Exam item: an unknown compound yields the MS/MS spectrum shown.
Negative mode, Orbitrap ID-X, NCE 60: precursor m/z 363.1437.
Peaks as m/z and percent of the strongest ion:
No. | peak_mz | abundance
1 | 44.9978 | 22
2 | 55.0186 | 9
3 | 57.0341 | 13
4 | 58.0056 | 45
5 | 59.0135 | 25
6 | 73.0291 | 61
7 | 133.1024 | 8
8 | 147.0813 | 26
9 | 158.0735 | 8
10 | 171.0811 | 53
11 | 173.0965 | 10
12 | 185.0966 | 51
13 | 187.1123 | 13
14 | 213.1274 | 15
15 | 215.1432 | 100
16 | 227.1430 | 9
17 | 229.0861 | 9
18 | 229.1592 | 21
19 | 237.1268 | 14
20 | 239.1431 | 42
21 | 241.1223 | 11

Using [M-H]-, the arithmetic 363.1437 + 1.0073 gives 364.1510 Da for M.
Even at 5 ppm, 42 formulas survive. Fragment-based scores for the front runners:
C20H25FO3S +0.4 ppm, 100%
C19H24O7 -3.4 ppm, 100%
C13H22F2N6O2S +4.6 ppm, 100%
Tie-break: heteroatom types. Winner C19H24O7 (-3.4 ppm, RDBE 8); runner-up C20H25FO3S needs more element kinds.
Diagnostic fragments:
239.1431 C17H19O-, loss of C2H4O6
215.1432 C15H19O-, loss of C4H4O6
185.0966 C13H13O-, loss of C6H10O6
171.0811 C12H11O-, loss of C7H12O6
147.0813 C10H11O-, loss of C9H12O6
73.0291 C3H5O2-, loss of C16H18O5
59.0135 C2H3O2-, loss of C17H20O5; acetate or sugar cross-ring ion
58.0056 C2H2O2-, loss of C17H21O5
44.9978 CHO2-, loss of C18H22O5
Compound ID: Gibberellin A79; molecular formula C19H24O7; SMILES C=C1CC23CC1CCC2C12OC(=O)C(C)(C(O)C(O)C1O)C2C3C(=O)O
Structural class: Prenol lipids / Diterpenoids
